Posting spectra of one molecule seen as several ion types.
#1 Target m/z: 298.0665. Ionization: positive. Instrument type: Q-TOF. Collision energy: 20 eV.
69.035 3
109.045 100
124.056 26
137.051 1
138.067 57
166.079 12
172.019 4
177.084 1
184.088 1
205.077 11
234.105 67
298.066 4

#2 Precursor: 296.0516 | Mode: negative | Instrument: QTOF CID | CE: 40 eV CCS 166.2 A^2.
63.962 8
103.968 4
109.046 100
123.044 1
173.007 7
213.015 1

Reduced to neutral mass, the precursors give 297.0592 from 298.0665 as [M+H]+; 297.0589 from 296.0516 as [M-H]-.
{"formula": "C12H12FN3O3S", "fragments": "from the [M+H]+ precursor, 109.045 C7H6F+", "smiles": "O=S(=O)(Cc1ccccc1F)Nc1noc(C2CC2)n1", "name": "N-(5-cyclopropyl-1,2,4-oxadiazol-3-yl)-1-(2-fluorophenyl)methanesulfonamide"}
